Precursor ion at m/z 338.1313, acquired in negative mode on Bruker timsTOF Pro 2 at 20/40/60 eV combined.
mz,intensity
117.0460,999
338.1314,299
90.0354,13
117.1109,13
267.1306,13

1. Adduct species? [M-H]-
2. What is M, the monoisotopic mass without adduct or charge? 339.1383
3. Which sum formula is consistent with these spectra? C19H18FN3O2
4. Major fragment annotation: 117.0460 C7H5N2-
5. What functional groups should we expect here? amide, nitrile, benzene ring, aryl fluoride
6. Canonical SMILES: CC(C)(CNC(=O)C(=O)Nc1ccc(C#N)cc1)c1ccc(F)cc1
7. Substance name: N-(4-cyanophenyl)-N'-[2-(4-fluorophenyl)-2-methylpropyl]ethanediamide
